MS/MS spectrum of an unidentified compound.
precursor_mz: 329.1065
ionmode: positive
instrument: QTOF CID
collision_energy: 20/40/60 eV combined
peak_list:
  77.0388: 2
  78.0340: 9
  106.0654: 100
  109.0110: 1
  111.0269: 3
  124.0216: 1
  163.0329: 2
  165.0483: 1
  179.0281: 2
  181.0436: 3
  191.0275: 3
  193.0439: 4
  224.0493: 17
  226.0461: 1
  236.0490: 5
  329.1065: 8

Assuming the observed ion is [M+H]+, M is 329.1065 - 1.0073 = 328.0992 Da.
Accurate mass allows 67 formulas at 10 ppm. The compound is C16H16N4O2S (-0.5 ppm, 11 rings plus double bonds).
Key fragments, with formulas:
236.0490 C10H10N3O2S+, loss of C6H7N
224.0493 C9H10N3O2S+, loss of C7H7N
193.0439 C9H9N2OS+, loss of C7H8N2O
106.0654 C7H8N+, loss of C9H9N3O2S
78.0340 C5H4N+, loss of C11H13N3O2S
Fragment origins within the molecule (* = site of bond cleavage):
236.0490 *CNc1nc(-c2cc(C(N)=O)oc2C)cs1
224.0493 *Nc1nc(-c2cc(C(N)=O)oc2C)cs1
193.0439 *CNc1nc(-c2cc(*)oc2C)cs1
106.0654 *CCc1ccccn1
Identified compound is 5-methyl-4-(2-{[2-(pyridin-2-yl)ethyl]amino}-1,3-thiazol-4-yl)furan-2-carboxamide; C16H16N4O2S; C(CNc1nc(-c2cc(C(N)=O)oc2C)cs1)c1ccccn1
